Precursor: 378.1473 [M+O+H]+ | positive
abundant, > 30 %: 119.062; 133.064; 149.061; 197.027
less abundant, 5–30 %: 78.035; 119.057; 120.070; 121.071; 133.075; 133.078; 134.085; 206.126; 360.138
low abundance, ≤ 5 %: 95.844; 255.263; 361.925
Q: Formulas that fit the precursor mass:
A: C13H30Cl2N3O2P (-0.4 ppm), C10H27N5O5S2 (-0.7 ppm), C18H23N3O3S (-2.5 ppm), C18H20F5NO (-3.9 ppm), C9H28N7O2PS2 (-9.0 ppm); 79 CHNOPSFCl formulas within 10 ppm
Q: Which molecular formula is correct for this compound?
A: C18H23N3O3S
Q: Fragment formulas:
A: 197.027 C9H9O3S+, 133.075 C8H9N2+, 133.064 C9H9O+
Q: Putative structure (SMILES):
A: CC1Cc2cc(S(=O)(=O)N(C)CC3CCc4nccn4C3)ccc2O1
Q: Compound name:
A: N-({5H,6H,7H,8H-imidazo[1,2-a]pyridin-6-yl}methyl)-N,2-dimethyl-2,3-dihydro-1-benzofuran-5-sulfonamide
Q: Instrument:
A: Bruker timsTOF Pro 2
Q: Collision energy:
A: 40 eV
Q: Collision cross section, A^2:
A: 189.9
